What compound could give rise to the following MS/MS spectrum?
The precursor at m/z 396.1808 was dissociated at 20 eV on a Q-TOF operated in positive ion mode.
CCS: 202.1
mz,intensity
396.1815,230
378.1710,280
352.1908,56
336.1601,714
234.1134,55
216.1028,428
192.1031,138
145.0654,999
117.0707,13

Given [M+H]+, one obtains M = 396.1808 - 1.0073 = 395.1735 Da.
Only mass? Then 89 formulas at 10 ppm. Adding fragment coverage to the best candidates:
C23H25NO5 +0.6 ppm, 100%
C16H25N7O3S -1.1 ppm, 100%
C20H26FNO6 -2.3 ppm, 100%
C18H26ClN5O3 +2.8 ppm, 100%
C17H26N5O4P +3.2 ppm, 100%
Coverage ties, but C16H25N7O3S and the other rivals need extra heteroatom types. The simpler C23H25NO5 is right (+0.6 ppm; RDBE 12).
Peak-by-peak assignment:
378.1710 C23H24NO4+, loss of water (H2O)
336.1601 C21H22NO3+, loss of acetic acid (C2H4O2)
216.1028 C13H14NO2+, loss of C10H12O3
192.1031 C11H14NO2+, loss of C12H12O3
145.0654 C10H9O+, loss of C13H17NO4
Fragmentation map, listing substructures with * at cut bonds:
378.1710 *C(=O)CC1c2cc(OC)c(OC)cc2CCN1C(=O)c1ccc2c(c1)CCC2
336.1601 *C1c2cc(OC)c(OC)cc2CCN1C(=O)c1ccc2c(c1)CCC2
192.1031 *C1c2cc(OC)c(OC)cc2CCN1*
145.0654 *C(=O)c1ccc2c(c1)CCC2
The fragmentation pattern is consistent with c12cc(OC)c(OC)cc1C(CC(=O)O)N(C(=O)c1ccc3c(c1)CCC3)CC2, formula C23H25NO5.
